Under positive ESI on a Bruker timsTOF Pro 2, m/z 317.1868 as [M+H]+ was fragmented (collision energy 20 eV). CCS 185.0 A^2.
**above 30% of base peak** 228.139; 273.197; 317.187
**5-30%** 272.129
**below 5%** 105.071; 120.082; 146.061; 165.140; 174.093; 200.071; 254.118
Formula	C18H24N2O3
Name	1-({4-[2-(dimethylamino)ethyl]phenyl}carbamoyl)cyclohex-3-ene-1-carboxylic acid
Smiles	CN(C)CCc1ccc(NC(=O)C2(C(=O)O)CC=CCC2)cc1
